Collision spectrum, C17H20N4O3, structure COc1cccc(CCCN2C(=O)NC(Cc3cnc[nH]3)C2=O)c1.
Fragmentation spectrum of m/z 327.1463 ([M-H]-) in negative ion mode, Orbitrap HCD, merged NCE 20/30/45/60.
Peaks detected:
-----
41.9981:28 = CNO-
67.0296:3 = C3H3N2-
81.0453:4 = C4H5N2-
93.0454:3 = C5H5N2-
97.0039:6 = C3HN2O2-
246.1003:32 = C13H14N2O3-
247.1081:56 = C13H15N2O3-
259.1081:9 = C14H15N2O3-
284.1399:12 = C16H18N3O2-
327.1457:100 = C17H19N4O3-
-----
